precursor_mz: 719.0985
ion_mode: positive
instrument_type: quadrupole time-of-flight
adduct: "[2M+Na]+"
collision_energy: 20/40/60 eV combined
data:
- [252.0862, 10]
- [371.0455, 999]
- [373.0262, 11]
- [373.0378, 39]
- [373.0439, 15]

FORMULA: C14H12F4N2O2S
PRECURSOR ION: C28H24F8N4NaO4S2+
